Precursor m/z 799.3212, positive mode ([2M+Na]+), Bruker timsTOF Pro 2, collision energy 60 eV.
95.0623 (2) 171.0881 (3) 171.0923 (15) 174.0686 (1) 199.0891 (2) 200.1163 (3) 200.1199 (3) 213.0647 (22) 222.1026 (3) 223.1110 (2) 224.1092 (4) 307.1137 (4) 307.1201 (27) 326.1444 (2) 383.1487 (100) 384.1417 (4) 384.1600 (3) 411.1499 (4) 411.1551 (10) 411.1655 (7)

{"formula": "C21H20N6O2", "fragments": "411.1551 C21H20N6NaO2+; 222.1026 C14H12N3+; 171.0923 C11H11N2+", "rdbe": "15", "smiles": "CN(Cc1cnn(Cc2ccccc2)c1)C(=O)Cn1nnc2ccccc2c1=O"}
